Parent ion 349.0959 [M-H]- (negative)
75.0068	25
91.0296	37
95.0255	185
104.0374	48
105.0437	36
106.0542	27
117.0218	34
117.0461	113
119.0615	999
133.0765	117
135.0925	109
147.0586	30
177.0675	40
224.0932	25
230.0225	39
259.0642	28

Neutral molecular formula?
C17H19ClN2O4
Detected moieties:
carboxylic acid; methoxy; benzene ring; pyrazole; aryl chloride
Any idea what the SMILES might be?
COc1cc(Cl)ccc1Cn1cc(C2OCCCC2C(=O)O)cn1
Instrument:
Bruker timsTOF Pro 2
Collision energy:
60 eV
CCS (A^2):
181.8
